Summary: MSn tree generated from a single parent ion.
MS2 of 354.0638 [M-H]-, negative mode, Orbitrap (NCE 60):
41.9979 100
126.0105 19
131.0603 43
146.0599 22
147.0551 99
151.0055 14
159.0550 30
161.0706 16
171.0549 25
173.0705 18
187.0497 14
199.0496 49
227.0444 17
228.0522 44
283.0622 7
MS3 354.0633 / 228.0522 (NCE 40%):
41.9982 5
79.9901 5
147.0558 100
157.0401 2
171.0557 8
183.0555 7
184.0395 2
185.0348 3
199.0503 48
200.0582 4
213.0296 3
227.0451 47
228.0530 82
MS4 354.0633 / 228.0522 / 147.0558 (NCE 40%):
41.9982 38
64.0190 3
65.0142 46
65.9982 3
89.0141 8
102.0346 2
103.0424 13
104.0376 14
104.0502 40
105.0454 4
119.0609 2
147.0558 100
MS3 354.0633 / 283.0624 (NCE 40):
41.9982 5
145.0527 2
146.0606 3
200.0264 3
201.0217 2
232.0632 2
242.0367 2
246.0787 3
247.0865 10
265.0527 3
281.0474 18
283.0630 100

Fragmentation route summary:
C18H13ClN3O3-, minus C2HNO2 gives C16H12ClN2O-
What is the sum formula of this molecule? C18H14ClN3O3. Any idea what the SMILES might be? Cc1cc(C)c2c3c(oc2n1)C(=O)N(c1cccc(Cl)c1)CC(=O)N3. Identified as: 4-(3-chlorophenyl)-8,10-dimethyl-3,4-dihydro-1H-pyrido[3',2':4,5]furo[3,2-e][1,4]diazepine-2,5-dione.
